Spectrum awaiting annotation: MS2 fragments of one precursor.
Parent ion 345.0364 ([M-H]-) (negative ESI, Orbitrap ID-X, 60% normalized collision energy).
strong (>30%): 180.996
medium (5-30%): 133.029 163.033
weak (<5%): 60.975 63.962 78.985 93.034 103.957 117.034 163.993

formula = C16H14N2O3S2
smiles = Cc1nc2cc(NC(=O)c3ccccc3S(C)(=O)=O)ccc2s1
